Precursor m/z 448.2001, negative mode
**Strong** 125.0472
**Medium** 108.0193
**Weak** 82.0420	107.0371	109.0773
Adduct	[M+HCOO]-
Candidate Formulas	C20H26FN5O3 (-0.2 ppm), C23H25N5O2 (+2.7 ppm), C20H29ClF3N3 (+4.2 ppm), C14H33N3O8S (+7.6 ppm), C21H24F3N5 (+8.7 ppm); 80 CHNOPSFCl formulas within 10 ppm
Formula	C23H25N5O2
Groups	amide; benzene ring; piperidine; imidazole
Smiles	NC(=O)c1ncn(C2CCN(C(=O)C3CC3c3ccc4ccccc4c3)CC2)c1N
Name	5-amino-1-{1-[2-(naphthalen-2-yl)cyclopropanecarbonyl]piperidin-4-yl}-1H-imidazole-4-carboxamide
Instrument	Bruker timsTOF Pro 2
Collision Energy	60 eV
Ccs	218.5
